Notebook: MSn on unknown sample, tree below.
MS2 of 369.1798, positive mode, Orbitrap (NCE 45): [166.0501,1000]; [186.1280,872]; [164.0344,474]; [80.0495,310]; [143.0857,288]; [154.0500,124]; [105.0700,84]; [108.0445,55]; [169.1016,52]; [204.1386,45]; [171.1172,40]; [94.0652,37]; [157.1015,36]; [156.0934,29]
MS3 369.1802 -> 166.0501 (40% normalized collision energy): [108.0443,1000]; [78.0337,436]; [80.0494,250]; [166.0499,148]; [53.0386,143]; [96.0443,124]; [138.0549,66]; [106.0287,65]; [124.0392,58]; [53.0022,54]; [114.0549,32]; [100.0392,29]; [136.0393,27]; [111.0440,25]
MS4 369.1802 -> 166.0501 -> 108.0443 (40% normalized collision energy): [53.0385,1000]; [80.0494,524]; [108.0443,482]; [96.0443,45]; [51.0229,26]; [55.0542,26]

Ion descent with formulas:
C21H25N2O4+ -(C13H17NO)-> C8H8NO3+ -(C2H2O2)-> C6H6NO+
{"adduct": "[M+H]+", "formula": "C21H24N2O4", "smiles": "COC(=O)c1cncc(C(=O)N2CCC(C(O)c3ccccc3C)CC2)c1"}
